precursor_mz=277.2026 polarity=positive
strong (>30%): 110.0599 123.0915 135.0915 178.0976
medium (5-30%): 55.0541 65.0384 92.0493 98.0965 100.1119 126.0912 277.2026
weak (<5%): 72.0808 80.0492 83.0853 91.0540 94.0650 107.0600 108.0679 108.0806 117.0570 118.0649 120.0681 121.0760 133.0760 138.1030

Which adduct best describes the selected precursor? [M+H]+
Formula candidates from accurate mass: C15H24N4O (+1.1 ppm), C12H25FN4O2 (-3.0 ppm), C13H29N2O2P (-4.9 ppm); 4 CHNOPSFCl formulas within 5 ppm
Based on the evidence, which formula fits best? C15H24N4O
rdbe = 6
Key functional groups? urea; pyridine
SMILES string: CN(C)c1ncccc1CNC(=O)N1CCCCCC1
Which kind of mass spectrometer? Orbitrap ID-X
Which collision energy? merged NCE 20/30/60
